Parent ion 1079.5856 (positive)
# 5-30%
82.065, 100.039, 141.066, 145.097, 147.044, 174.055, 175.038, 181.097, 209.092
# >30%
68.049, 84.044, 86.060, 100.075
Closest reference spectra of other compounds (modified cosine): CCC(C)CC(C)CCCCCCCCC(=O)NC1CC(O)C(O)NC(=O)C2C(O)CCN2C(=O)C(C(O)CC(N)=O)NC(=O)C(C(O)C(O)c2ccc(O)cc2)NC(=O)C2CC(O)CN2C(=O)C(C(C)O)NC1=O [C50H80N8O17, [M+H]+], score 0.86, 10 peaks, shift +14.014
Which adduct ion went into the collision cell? [M+H]+
What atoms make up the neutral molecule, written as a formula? C51H82N8O17
Compound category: Amino acids, peptides, and analogues
Natural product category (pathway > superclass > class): Amino acids and Peptides > Oligopeptides > Cyclic peptides
Substructure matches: amide, lactam, phenol, alcohol, benzene ring, pyrrolidine, long alkyl chain
Title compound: Pneumocandin A0
Propose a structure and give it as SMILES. c1cc(O)ccc1C(O)C(O)C1NC(=O)C2CC(O)CN2C(=O)C(C(C)O)NC(=O)C(NC(=O)CCCCCCCCC(C)CC(C)CC)CC(O)C(O)NC(=O)C2C(O)C(C)CN2C(=O)C(C(O)CC(N)=O)NC1=O
Where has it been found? Glarea lozoyensis
Instrument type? Orbitrap ID-X
Energy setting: NCE 60
